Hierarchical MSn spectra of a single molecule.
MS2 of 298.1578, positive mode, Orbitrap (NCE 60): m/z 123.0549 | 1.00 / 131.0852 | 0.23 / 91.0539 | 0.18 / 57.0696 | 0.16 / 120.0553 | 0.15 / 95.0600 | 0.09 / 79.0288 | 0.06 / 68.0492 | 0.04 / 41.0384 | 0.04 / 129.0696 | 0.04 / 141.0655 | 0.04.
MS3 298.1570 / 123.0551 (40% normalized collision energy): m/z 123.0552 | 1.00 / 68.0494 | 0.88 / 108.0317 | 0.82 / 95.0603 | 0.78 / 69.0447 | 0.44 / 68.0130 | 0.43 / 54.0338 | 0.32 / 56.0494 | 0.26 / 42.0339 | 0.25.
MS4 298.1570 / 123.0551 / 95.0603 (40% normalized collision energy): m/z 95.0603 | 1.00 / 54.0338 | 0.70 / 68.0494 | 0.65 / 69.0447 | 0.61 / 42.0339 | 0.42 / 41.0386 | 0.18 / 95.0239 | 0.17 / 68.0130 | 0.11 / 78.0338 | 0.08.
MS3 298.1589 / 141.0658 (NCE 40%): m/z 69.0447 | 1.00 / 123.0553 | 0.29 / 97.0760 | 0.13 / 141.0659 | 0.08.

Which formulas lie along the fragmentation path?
C14H24N3O2S+, minus C8H17NOS gives C6H7N2O+, minus CO gives C5H7N2+
ADDUCT: [M+H]+
FORMULA: C14H23N3O2S
SMILES: c1nn(CC(C)C)c(CC)c1C(=O)N1CC[S+]([O-])CC1
